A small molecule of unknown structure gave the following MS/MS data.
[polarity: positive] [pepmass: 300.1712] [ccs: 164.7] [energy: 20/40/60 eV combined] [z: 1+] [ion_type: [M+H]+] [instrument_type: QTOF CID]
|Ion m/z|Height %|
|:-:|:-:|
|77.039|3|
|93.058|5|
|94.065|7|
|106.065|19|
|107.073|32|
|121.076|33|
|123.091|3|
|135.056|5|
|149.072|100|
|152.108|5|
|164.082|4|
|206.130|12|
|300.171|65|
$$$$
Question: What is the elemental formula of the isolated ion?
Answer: C17H22N3O2+
Question: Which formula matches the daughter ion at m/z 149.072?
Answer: C8H9N2O+
Question: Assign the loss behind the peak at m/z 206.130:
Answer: C6H6O
Question: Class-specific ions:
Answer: 77.039 = phenyl
Question: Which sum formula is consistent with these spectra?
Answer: C17H21N3O2
Question: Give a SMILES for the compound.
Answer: Cc1ccc(CNC(=O)NCC(C)Oc2ccccc2)cn1
